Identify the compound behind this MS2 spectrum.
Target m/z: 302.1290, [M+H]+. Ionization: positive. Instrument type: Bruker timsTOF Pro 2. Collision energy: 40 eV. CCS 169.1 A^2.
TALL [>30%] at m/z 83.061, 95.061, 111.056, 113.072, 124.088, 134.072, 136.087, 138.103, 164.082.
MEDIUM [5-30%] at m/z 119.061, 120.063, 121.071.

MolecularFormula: C11H19N5O3S
Translate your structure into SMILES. CCNS(=O)(=O)NC1CC(=O)N(C)C1c1ccnn1C
